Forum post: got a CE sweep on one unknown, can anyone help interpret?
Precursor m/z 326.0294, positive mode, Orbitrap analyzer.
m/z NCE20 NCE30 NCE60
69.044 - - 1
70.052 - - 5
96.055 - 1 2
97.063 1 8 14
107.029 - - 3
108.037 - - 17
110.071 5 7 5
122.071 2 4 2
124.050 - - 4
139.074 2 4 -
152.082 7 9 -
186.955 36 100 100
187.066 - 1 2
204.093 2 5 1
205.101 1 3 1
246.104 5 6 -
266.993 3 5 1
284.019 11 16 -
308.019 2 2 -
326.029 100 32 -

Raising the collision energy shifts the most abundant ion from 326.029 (C13H14BrFN3O+) to 186.955 (C7H5BrF+).
1. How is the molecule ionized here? [M+H]+
2. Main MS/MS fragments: 284.019 C11H12BrFN3+; 186.955 C7H5BrF+; 108.037 C7H5F+; 97.063 C4H7N3+
3. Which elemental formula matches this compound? C13H13BrFN3O
4. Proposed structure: CC(=O)N(Cc1cc(F)ccc1Br)c1cnn(C)c1
